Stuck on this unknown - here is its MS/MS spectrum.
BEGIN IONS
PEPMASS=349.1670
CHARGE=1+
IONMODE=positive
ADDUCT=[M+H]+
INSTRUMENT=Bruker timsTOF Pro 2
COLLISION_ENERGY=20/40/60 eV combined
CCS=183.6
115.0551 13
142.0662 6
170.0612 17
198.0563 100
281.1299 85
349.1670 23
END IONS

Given [M+H]+, one obtains M = 349.1670 - 1.0073 = 348.1597 Da.
Formula: C20H20N4O2, +3.2 ppm, RDBE 13 (one of 59 candidates at 10 ppm).
Can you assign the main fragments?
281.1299 C17H17N2O2+, loss of C3H4N2
198.0563 C12H8NO2+, loss of C8H13N3
170.0612 C11H8NO+, loss of C9H13N3O
142.0662 C10H8N+, loss of C10H13N3O2
Rough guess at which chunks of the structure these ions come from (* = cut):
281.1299 *CC1CCCN1C(=O)c1cccnc1Oc1ccccc1
198.0563 *C(=O)c1cccnc1Oc1ccccc1
170.0612 *c1cccnc1Oc1ccccc1
With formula C20H20N4O2, the structure that explains the spectrum is O=C(c1cccnc1Oc1ccccc1)N1CCCC1Cn1cccn1.
